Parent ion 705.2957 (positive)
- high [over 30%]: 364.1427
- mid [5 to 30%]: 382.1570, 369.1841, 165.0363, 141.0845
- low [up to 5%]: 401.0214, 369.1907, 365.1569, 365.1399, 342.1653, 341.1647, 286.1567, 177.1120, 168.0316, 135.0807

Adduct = [2M+Na]+
Neutral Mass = 341.1528
Formula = C22H19N3O
Fragments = 364.1427 C22H19N3NaO+
Smiles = c1ccc2cc(CNC(=O)Cc3ccc(-n4cccn4)cc3)ccc2c1
Instrument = Bruker timsTOF Pro 2
Collision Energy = 60 eV
Ccs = 255.7
